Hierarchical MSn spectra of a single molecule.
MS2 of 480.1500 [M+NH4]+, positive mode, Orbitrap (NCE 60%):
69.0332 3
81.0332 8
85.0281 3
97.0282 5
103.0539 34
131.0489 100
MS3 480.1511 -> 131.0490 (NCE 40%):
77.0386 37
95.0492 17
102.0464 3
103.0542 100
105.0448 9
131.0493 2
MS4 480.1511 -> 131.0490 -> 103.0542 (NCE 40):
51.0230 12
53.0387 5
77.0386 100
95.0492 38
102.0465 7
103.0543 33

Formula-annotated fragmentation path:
C22H26NO11+ -(C13H19NO10)-> C9H7O+ -(CO)-> C8H7+
1. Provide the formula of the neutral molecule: C22H22O11
2. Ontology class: Tannins
3. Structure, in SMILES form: O=C(C=Cc1ccccc1)OCC1OC(OC(=O)c2cc(O)c(O)c(O)c2)C(O)C(O)C1O
4. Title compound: 1-O-Galloyl-6-O-cinnamoylglucose
